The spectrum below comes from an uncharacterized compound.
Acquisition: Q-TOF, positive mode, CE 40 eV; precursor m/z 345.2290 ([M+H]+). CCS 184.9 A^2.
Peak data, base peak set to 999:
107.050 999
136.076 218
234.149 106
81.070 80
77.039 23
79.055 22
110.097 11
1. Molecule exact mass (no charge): 344.2212
2. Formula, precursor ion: C19H29N4O2+
3. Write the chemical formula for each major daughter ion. 234.149 C14H20NO2+; 136.076 C8H10NO+; 107.050 C7H7O+
4. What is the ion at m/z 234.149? C14H20NO2+
5. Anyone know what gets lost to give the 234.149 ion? C5H9N3
6. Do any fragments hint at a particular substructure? 77.039 = phenyl
7. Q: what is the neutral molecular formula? C19H28N4O2
8. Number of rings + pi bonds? 8
9. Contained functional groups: phenol, alcohol, tertiary amine, benzene ring
10. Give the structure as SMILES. c1ccc(CN(Cc2nnc(C)n2CC)C2CCC(O)CC2)cc1O
